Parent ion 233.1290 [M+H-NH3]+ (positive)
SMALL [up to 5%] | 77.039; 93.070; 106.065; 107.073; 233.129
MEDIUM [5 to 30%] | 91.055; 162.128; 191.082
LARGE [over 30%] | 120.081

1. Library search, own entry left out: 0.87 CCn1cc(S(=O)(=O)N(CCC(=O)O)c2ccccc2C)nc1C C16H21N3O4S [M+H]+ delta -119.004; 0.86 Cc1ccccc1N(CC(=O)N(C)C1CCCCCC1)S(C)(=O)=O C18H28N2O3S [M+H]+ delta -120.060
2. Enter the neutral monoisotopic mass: 249.1477
3. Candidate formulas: C13H19N3O2 (+2.2 ppm), C10H20FN3O3 (-2.4 ppm), C12H24ClNO2 (-5.2 ppm); 5 CHNOPSFCl formulas within 10 ppm
4. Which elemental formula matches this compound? C13H19N3O2
5. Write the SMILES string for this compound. Cc1ccccc1N(CC(=O)NC(N)=O)C(C)C
6. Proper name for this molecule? {2-[(2-methylphenyl)(propan-2-yl)amino]acetyl}urea
7. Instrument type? Bruker timsTOF Pro 2
8. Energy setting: 20/40/60 eV combined
9. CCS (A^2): 151.3
